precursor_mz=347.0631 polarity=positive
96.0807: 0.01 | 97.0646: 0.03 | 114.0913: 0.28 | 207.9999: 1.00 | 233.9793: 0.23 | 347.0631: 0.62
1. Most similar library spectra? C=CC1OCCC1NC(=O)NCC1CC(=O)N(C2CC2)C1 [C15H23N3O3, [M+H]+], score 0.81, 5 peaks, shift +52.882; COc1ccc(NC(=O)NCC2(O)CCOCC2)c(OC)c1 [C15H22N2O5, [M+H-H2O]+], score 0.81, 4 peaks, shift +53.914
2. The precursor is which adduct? [M+H]+
3. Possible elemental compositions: C15H14N4O2S2 (0.0 ppm), C14H16ClFN2O3S (+1.2 ppm), C10H6F4N8O2 (+2.4 ppm), C9H17Cl2FN6OS (+3.6 ppm); 66 CHNOPSFCl formulas within 5 ppm
4. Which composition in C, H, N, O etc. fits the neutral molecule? C15H14N4O2S2
5. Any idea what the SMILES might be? C=CC1OCCC1NC(=O)Nc1nc2ccc3scnc3c2s1
6. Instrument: Orbitrap ID-X
7. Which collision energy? NCE 15%
